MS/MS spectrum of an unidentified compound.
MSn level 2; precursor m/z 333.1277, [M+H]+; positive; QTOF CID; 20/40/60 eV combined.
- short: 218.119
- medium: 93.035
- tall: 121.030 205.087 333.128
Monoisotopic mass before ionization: 332.1195
Best-matching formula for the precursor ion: C17H21N2O3S+
List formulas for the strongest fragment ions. 205.087 C12H13O3+; 121.030 C7H5O2+; 93.035 C6H5O+
Annotate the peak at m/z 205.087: C12H13O3+
To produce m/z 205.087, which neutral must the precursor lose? C5H8N2S
Formula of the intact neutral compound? C17H20N2O3S
Rings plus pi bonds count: 9
What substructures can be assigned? amide, benzene ring, thiazole
So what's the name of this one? N-methyl-N-(4-methyl-1,3-thiazol-2-yl)-4-(oxan-4-yloxy)benzamide
Structure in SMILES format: Cc1csc(N(C)C(=O)c2ccc(OC3CCOCC3)cc2)n1
